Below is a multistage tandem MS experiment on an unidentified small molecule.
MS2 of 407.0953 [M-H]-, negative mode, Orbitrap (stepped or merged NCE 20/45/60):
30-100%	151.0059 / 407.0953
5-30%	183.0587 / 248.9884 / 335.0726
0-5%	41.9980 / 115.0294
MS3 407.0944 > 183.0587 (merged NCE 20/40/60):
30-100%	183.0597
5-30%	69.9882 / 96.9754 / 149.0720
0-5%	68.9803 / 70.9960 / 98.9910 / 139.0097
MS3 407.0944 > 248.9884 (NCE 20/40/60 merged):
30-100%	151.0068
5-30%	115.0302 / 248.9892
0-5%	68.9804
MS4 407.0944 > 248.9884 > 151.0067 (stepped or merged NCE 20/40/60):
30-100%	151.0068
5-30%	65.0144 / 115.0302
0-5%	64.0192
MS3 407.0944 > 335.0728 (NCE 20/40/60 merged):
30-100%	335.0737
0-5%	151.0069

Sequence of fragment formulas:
C18H20ClN4O3S- -(C7H14N2O2)-> C11H6ClN2OS-
C18H20ClN4O3S- -(C3H4O2)-> C15H16ClN4OS-
Formula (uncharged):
C18H21ClN4O3S
Connectivity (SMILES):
CCOC(=O)N1CCN(C(=O)Cc2csc(Nc3cccc(Cl)c3)n2)CC1
